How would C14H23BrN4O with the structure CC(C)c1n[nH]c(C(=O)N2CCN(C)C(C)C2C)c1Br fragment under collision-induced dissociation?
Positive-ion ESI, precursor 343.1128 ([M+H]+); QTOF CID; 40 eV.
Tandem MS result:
tall [>30%]: m/z 214.9820, 272.0397
medium [5-30%]: m/z 213.9983, 258.0243, 312.0717
short [<5%]: m/z 150.0918, 199.9586, 257.0162
